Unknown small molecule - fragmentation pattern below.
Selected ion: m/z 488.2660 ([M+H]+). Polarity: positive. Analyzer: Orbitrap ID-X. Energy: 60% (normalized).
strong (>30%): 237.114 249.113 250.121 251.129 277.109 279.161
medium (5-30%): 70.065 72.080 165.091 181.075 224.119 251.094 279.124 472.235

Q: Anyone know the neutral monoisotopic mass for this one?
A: 487.2583
Q: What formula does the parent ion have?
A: C28H34N5O3+
Q: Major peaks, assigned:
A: 279.161 C17H19N4+, 251.129 C15H15N4+, 249.113 C15H13N4+
Q: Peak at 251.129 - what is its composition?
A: C15H15N4+
Q: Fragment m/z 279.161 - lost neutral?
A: C11H15NO3
Q: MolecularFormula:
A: C28H33N5O3
Q: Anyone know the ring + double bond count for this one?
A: 15
Q: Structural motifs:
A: amide; methoxy; aniline nitrogen; benzene ring; pyrimidine
Q: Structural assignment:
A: CCN(CC)c1ncnc2c(-c3ccccc3)cn(CC(=O)NCCc3ccc(OC)c(OC)c3)c12
Q: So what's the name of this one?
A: 2-[4-(diethylamino)-7-phenyl-5H-pyrrolo[3,2-d]pyrimidin-5-yl]-N-[2-(3,4-dimethoxyphenyl)ethyl]acetamide
